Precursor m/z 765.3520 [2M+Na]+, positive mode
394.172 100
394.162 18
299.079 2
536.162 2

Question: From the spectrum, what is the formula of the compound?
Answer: C18H24F3N3O2
Question: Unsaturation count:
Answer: 7
Question: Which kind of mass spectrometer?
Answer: Bruker timsTOF Pro 2
Question: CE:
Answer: 20 eV
Question: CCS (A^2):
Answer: 292.2
